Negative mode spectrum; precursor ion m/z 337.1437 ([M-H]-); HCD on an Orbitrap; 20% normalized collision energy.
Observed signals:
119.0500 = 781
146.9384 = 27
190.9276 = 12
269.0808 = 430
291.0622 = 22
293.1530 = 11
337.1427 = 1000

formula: C21H22O4
name: Bavachinin
smiles: COc1cc2c(cc1CC=C(C)C)C(=O)CC(c1ccc(O)cc1)O2
